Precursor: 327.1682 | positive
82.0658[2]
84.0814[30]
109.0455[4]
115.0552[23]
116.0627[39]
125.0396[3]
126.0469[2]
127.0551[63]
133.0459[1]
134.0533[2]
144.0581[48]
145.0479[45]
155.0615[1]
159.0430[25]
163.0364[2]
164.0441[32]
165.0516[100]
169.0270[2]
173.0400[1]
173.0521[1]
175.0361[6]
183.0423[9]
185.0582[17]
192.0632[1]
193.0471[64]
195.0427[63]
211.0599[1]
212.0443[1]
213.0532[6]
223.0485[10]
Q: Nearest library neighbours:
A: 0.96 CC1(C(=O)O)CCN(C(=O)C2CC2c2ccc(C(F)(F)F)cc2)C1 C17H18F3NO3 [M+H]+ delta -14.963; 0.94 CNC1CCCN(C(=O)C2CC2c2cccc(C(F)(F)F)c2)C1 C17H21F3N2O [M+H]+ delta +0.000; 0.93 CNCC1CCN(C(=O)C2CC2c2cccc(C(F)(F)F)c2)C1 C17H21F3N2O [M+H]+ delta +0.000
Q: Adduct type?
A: [M+H]+
Q: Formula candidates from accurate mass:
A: C17H21F3N2O (+1.0 ppm), C10H18F4N8 (+5.7 ppm), C19H22N2O3 (-6.5 ppm), C14H30O4S2 (+7.3 ppm), C12H22N8OS (-8.6 ppm); 39 CHNOPSFCl formulas within 10 ppm
Q: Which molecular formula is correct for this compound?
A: C17H21F3N2O
Q: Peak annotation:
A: 195.0427 C11H6F3+, 193.0471 C11H7F2O+, 159.0430 C8H6F3+, 144.0581 C10H8O+, 84.0814 C5H10N+
Q: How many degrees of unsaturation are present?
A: 7
Q: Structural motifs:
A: amide; secondary amine; benzene ring; pyrrolidine; trifluoromethyl
Q: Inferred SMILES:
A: CNCC1CCCN1C(=O)C1CC1c1ccc(C(F)(F)F)cc1
Q: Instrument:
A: Bruker timsTOF Pro 2
Q: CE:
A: 60 eV
Q: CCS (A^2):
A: 183.9
